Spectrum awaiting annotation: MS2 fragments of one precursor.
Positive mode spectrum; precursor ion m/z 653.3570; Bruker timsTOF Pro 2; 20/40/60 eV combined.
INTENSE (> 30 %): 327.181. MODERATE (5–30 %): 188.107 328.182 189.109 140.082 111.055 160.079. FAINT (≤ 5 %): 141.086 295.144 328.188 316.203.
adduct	[2M+H]+
neutral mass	326.1743
precursor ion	C36H45N8O4+
fragments	327.181 C18H23N4O2+, 188.107 C12H14NO+, 140.082 C6H10N3O+, 111.055 C5H7N2O+
formula	C18H22N4O2
rdbe	10
groups	urea, benzene ring, pyrrolidine
smiles	Cc1cccc(C2CCCN2C(=O)NCc2nc(C3CC3)no2)c1
